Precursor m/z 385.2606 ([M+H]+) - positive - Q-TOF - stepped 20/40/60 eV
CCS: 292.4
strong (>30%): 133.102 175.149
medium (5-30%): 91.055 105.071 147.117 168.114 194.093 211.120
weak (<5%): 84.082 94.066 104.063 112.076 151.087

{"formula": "C22H32N4O2", "smiles": "CCCc1ccc(C(NC(=O)N2CCC(c3nc(C)no3)CC2)C(C)C)cc1"}
